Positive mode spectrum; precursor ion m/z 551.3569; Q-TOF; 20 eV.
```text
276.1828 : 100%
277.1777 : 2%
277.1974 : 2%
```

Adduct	[2M+H]+
Neutral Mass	275.1746
Formula	C14H21N5O
Fragments	276.1828 C14H22N5O+
